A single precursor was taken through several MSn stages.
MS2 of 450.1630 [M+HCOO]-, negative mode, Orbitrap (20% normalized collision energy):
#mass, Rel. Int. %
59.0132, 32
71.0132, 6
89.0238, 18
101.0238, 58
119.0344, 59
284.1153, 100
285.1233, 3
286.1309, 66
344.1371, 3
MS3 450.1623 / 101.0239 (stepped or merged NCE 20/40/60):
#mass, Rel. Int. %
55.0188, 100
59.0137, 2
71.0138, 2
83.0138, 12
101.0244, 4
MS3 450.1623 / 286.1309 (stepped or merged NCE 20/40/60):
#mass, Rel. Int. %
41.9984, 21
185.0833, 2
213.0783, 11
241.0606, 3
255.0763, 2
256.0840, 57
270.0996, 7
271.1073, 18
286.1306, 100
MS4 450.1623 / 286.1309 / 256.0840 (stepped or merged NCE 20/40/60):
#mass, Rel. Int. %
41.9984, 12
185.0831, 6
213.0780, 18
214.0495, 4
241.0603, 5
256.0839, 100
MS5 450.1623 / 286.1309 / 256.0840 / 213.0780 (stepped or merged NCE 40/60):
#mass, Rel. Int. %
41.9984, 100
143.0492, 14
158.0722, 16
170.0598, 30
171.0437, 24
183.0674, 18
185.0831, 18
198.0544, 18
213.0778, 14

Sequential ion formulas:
C19H24N5O8-, minus C15H19N5O5 gives C4H5O3-
C19H24N5O8-, minus C5H8O6 gives C14H16N5O2-, minus C2H6 gives C12H10N5O2-, minus CHNO gives C11H9N4O-
{"formula": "C18H23N5O6", "np_class": "Alkaloids; Pseudoalkaloids; pteridine alkaloids", "smiles": "Cc1cc2nc3c(=O)[nH]c(=O)nc-3n(CC(O)C(O)C(O)CO)c2cc1N(C)C", "name": "Roseoflavin", "main_family": "Streptomycetaceae"}
